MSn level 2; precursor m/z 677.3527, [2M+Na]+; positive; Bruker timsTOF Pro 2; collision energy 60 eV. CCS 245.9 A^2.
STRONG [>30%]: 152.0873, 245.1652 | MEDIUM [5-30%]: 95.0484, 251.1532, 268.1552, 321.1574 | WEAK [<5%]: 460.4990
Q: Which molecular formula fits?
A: C16H21N7O
Q: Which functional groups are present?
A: amide, pyrrolidine
Q: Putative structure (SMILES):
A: CC1(CNC(=O)C2=CCCC2)CCN(c2ccc3nnnn3n2)C1
Q: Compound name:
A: N-[(3-methyl-1-{[1,2,3,4]tetrazolo[1,5-b]pyridazin-6-yl}pyrrolidin-3-yl)methyl]cyclopent-1-ene-1-carboxamide
